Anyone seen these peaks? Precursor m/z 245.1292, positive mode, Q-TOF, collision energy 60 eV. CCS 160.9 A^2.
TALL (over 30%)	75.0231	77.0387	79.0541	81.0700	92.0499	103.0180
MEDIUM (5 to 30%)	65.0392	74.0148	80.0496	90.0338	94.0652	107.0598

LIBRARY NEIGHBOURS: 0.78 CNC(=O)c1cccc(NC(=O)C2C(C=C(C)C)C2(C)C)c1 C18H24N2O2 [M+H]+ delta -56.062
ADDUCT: [M+H]+
CANDIDATE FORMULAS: C7H16N8S (+0.2 ppm), C9H19F3N2S (-0.7 ppm), C14H16N2O2 (+3.1 ppm); 12 CHNOPSFCl formulas within 10 ppm
FORMULA: C14H16N2O2
RDBE: 8
SMILES: NC(=O)c1cccc(NC(=O)C2CC=CCC2)c1
